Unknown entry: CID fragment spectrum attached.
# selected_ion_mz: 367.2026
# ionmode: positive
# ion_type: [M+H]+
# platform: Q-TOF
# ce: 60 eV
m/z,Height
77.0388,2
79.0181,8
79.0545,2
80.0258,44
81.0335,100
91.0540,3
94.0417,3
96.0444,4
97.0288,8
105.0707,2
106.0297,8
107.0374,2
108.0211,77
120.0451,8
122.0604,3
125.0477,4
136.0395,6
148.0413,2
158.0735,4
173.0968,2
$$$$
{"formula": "C22H26N2O3", "smiles": "Cc1ccc(OCc2ccc(C(=O)N(CCC#N)CC3CCC3)o2)c(C)c1", "name": "N-(2-cyanoethyl)-N-(cyclobutylmethyl)-5-[(2,4-dimethylphenoxy)methyl]furan-2-carboxamide"}
